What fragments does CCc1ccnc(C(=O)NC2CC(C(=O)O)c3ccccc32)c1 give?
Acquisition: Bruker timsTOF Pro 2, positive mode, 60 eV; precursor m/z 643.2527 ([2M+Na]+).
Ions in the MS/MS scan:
133.065	29	C9H9O+
164.070	18	C9H10NO2+
173.070	100	C10H9N2O+
